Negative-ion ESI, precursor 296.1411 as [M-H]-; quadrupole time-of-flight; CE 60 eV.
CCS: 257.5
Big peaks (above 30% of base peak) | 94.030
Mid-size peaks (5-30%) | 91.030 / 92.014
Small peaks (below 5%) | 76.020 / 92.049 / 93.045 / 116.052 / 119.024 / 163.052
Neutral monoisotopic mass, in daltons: 297.1477. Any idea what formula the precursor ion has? C17H18N3O2-. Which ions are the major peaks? 94.030 C5H4NO-; 92.014 C5H2NO-; 91.030 C5H3N2-. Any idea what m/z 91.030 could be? C5H3N2-. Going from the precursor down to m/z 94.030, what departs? C12H14N2O. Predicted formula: C17H19N3O2. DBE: 10. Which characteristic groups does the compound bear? amide, phenol, aniline nitrogen, benzene ring, pyridine, piperidine. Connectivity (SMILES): O=C(NC1CCN(c2ccccc2)CC1)c1cccnc1O.
